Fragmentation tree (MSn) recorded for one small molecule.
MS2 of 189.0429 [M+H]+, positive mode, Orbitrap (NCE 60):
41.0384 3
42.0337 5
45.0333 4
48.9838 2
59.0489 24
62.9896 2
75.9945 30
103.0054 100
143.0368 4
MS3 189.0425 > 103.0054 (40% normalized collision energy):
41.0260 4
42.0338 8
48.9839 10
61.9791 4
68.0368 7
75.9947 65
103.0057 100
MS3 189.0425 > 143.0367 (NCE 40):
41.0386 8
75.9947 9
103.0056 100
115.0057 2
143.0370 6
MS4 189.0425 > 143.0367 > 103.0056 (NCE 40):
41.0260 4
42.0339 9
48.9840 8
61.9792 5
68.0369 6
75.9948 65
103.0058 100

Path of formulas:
C7H10ClN2O2+ -(C4H6O2)-> C3H4ClN2+
C7H10ClN2O2+ -(CH2O2)-> C6H8ClN2+ -(C3H4)-> C3H4ClN2+
Question: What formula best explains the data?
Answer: C7H9ClN2O2
Question: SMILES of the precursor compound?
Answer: CC(C)(C(=O)O)n1cc(Cl)cn1
Question: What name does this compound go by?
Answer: 2-(4-chloro-1H-pyrazol-1-yl)-2-methylpropanoic acid
